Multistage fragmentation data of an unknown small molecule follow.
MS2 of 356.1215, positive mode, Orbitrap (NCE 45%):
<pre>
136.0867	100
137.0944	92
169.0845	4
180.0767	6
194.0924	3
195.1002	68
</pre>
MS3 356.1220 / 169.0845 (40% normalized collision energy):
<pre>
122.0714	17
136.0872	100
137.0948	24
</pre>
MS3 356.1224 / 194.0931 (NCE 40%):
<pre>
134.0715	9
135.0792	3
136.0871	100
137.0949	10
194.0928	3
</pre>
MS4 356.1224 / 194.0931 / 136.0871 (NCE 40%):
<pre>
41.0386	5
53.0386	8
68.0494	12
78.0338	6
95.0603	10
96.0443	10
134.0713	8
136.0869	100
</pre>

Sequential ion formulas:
C16H17F3N3O3+, minus C9H6F3O gives C7H11N3O2+
Adduct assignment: [M+H]+
Which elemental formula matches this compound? C16H16F3N3O3
Assigned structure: COC(=O)C1CCc2nnc(COc3cccc(C(F)(F)F)c3)n2C1
